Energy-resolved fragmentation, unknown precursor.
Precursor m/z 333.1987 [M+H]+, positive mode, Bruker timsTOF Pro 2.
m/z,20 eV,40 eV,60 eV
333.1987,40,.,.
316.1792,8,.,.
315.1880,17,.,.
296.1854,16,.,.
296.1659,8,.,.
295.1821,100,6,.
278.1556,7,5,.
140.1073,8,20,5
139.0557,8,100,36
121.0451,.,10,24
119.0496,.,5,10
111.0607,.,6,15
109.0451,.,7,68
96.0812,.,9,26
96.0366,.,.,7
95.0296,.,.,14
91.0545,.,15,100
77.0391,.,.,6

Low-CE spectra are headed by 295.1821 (C16H24FN2O2+); high-CE spectra are headed by 91.0545 (C7H7+).
1. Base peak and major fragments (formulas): 315.1880 C16H25F2N2O2+, 295.1821 C16H24FN2O2+, 140.1073 C8H14NO+, 139.0557 C8H8FO+, 121.0451 C8H6F+, 111.0607 C7H8F+, 109.0451 C7H6F+, 96.0812 C6H10N+
2. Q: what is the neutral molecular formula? C16H26F2N2O3
3. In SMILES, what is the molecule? NC(=O)CC1CCCN(C(=O)C(F)(F)C2(O)CCCCC2)CC1
4. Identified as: 2-{1-[2,2-difluoro-2-(1-hydroxycyclohexyl)acetyl]azepan-4-yl}acetamide
